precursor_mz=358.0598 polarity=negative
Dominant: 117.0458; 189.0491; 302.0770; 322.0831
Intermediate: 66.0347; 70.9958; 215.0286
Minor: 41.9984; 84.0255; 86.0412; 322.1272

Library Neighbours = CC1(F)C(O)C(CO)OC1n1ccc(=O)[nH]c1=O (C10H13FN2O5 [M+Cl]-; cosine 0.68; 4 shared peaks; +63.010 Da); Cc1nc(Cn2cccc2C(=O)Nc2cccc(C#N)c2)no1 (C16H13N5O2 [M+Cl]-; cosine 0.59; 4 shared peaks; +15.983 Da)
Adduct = [M+Cl]-
Formula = C15H15F2N3OS
Smiles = c1(-c2ccc(NC(=O)N3CCC(F)(F)C3)cc2)nc(C)cs1
Instrument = Orbitrap ID-X, MSn scans merged into one pseudo-MS2
Collision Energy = NCE 15/20/40/60 merged
